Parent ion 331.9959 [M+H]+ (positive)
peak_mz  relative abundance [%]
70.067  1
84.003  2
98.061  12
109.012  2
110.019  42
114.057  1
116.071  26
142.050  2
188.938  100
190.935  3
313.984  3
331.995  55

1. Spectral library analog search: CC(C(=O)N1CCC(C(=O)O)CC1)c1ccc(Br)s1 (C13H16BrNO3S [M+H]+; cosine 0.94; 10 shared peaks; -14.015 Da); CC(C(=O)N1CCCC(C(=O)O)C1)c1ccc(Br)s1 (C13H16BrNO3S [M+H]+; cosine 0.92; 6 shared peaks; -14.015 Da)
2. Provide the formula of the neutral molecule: C12H14BrNO3S
3. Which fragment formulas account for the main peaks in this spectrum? 188.938 C6H6BrS+; 116.071 C5H10NO2+; 110.019 C6H6S+
4. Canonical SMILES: CC(C(=O)N1CCC(C(=O)O)C1)c1ccc(Br)s1
5. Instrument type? Bruker timsTOF Pro 2
6. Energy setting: stepped 20/40/60 eV
7. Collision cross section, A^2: 164.3
